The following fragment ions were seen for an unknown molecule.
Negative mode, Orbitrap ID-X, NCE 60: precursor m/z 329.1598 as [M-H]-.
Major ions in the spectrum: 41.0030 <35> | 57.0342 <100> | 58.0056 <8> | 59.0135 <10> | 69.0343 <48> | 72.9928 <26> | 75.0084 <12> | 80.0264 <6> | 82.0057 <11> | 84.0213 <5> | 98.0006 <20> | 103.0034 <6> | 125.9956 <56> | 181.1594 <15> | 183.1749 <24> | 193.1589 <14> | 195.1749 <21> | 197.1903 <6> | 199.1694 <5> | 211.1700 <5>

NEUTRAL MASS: 330.1679
PRECURSOR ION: C16H25O7-
FRAGMENTS: 195.1749 C13H23O-; 183.1749 C12H23O-; 125.9956 C5H2O4-; 98.0006 C4H2O3-; 72.9928 C2HO3-; 69.0343 C4H5O-; 57.0342 C3H5O-; 41.0030 C2HO-
FORMULA: C16H26O7
RDBE: 4
CLASS: Tricarboxylic acids and derivatives
GROUPS: carboxylic acid, lactone, alcohol, long alkyl chain
SMILES: CCCCCCCCCCC1C(=O)OC(C(=O)O)C1(O)C(=O)O
